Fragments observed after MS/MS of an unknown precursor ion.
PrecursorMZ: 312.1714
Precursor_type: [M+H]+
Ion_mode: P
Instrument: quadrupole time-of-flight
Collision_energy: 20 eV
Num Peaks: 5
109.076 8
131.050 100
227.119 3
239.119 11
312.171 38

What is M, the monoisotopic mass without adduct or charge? 311.1634. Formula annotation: C18H21N3O2. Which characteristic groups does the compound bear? secondary amine; benzene ring; furan; pyrazole. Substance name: (2S,3S)-N-[(1-benzofuran-5-yl)methyl]-2-(1-ethyl-1H-pyrazol-5-yl)oxolan-3-amine. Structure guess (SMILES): CCn1nccc1C1OCCC1NCc1ccc2occc2c1.
